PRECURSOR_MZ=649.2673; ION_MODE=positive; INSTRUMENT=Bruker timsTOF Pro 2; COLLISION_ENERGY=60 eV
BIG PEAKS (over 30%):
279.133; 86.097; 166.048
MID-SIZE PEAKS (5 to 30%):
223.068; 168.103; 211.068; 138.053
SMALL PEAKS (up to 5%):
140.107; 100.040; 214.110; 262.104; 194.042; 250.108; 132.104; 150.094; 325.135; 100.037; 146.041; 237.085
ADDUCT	[2M+H]+
FORMULA	C13H19F3N2O4
PRECURSOR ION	C26H39F6N4O8+
FRAGMENTS	211.068 C7H10F3N2O2+; 166.048 C6H7F3NO+; 86.097 C5H12N+
DIAGNOSTIC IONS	86.097 = leucine/isoleucine immonium
SMILES	C1C(=O)N(CC(F)(F)F)CC1C(=O)NC(CC(C)C)C(=O)O
